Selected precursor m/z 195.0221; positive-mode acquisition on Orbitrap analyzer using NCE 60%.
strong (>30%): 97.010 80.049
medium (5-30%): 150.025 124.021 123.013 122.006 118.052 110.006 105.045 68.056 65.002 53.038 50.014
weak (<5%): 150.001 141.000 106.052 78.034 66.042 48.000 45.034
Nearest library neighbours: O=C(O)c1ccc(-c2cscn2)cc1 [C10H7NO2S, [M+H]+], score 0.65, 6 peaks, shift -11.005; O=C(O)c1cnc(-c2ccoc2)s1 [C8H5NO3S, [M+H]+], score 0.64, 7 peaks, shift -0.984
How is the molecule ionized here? [M+H]+
Possible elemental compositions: C8H6N2O2S (-0.9 ppm), C6H8FO4P (+2.1 ppm), C8H3F5 (-3.4 ppm); 5 CHNOPSFCl formulas within 5 ppm
Which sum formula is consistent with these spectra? C8H6N2O2S
What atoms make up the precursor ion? C8H7N2O2S+
Interpreted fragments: 150.025 C7H6N2S+
Deduced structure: O=C(O)c1ccc(-c2cn[nH]c2)s1
